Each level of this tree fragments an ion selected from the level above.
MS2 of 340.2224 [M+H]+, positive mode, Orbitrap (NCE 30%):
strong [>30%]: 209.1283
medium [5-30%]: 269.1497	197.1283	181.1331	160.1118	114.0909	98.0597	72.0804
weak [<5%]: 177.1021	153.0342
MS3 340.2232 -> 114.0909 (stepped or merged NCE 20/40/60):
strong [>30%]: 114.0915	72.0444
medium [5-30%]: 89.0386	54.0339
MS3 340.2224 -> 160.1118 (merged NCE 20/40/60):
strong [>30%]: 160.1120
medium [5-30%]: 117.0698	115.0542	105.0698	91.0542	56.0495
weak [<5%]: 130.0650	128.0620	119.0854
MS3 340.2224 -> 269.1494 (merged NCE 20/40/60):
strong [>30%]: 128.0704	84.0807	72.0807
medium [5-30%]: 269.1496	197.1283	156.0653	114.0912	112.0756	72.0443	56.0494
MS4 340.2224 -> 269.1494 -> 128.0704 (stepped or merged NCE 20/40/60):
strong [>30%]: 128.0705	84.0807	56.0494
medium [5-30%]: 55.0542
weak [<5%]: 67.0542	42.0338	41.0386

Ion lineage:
C17H30N3O4+ -(C11H18N2O3)-> C6H12NO+
C17H30N3O4+ -(C6H16N2O4)-> C11H14N+
C17H30N3O4+ -(C4H9N)-> C13H21N2O4+ -(C7H11NO2)-> C6H10NO2+
formula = C17H29N3O4
smiles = CC(C)N(CCC(=O)O)C(=O)C1CCCN(C(=O)N2CCCC2)C1
